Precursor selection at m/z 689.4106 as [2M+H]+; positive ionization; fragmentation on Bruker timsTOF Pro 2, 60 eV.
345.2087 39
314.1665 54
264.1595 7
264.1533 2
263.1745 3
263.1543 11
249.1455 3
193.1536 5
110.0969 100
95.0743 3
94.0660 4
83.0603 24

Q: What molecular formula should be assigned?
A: C19H25FN4O
Q: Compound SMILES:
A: CN1CCCC(CNC(=O)Cc2ccccc2F)C1c1cncn1C
